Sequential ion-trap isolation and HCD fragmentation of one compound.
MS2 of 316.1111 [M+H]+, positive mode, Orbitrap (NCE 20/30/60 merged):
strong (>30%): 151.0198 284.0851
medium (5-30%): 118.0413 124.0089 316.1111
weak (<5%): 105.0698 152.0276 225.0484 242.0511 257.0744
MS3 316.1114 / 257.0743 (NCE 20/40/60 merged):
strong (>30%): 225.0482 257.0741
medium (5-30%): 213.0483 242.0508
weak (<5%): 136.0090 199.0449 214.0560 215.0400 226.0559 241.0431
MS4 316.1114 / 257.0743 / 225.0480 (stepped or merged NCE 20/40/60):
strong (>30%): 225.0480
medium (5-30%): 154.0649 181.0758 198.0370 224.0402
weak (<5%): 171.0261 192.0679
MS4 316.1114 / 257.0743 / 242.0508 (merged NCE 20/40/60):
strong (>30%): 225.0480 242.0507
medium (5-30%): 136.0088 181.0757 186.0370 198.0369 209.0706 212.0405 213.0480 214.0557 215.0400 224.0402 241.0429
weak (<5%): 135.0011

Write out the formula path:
C16H18N3O2S+, minus C2H5NO gives C14H13N2OS+, minus CH4O gives C13H9N2S+
C16H18N3O2S+, minus C2H5NO gives C14H13N2OS+, minus CH3 gives C13H10N2OS+
formula	C16H17N3O2S
smiles	n1cnc2ccsc2c1NCC(OC)c1ccccc1OC
